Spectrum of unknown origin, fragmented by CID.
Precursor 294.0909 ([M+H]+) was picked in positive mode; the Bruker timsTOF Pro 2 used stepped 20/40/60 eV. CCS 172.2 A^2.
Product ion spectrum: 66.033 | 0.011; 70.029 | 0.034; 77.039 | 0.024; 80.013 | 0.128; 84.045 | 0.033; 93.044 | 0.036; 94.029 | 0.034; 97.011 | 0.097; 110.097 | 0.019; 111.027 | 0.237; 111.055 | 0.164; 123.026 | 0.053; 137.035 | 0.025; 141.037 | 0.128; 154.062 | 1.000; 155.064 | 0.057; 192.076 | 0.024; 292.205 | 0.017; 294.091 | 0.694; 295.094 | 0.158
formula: C13H15N3O3S
name: N-[3-hydroxy-1-(thiophen-2-yl)propyl]-1-methyl-6-oxo-1,6-dihydropyridazine-3-carboxamide
smiles: Cn1nc(C(=O)NC(CCO)c2cccs2)ccc1=O
